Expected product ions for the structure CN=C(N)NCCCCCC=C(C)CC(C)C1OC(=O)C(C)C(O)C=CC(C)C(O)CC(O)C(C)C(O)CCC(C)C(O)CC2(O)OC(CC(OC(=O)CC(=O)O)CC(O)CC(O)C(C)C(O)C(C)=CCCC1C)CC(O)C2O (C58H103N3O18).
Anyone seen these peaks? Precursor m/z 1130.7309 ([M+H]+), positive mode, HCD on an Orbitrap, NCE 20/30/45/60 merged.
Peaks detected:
67.0539 = 0.15
79.0539 = 0.11
81.0696 = 0.18
93.0695 = 0.12
95.0851 = 0.24
100.0867 = 0.14
105.0696 = 0.09
107.0852 = 0.11
109.1009 = 0.11
362.3171 = 0.10
374.3532 = 1.00
1130.7247 = 0.14
